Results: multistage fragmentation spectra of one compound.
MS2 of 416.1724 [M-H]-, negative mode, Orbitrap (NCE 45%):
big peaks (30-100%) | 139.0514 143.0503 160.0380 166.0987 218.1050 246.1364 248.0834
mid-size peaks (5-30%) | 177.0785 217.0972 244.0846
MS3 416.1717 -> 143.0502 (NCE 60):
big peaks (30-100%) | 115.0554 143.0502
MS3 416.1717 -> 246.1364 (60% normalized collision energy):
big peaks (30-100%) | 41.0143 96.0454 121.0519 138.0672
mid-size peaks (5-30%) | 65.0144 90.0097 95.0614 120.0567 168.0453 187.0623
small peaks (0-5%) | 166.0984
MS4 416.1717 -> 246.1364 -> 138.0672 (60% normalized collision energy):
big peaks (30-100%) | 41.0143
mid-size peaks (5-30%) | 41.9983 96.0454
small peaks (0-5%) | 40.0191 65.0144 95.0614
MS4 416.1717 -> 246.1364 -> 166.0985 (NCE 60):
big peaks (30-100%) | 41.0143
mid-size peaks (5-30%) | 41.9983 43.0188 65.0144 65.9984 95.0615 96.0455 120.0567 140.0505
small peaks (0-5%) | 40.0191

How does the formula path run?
C23H22N5O3- -(C13H15N5O2)-> C10H7O-
State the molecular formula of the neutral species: C23H23N5O3. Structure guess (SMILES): CCOc1ccc2ccccc2c1C(=O)Nc1cc(C)nn1-c1nc(=O)cc(CC)[nH]1.
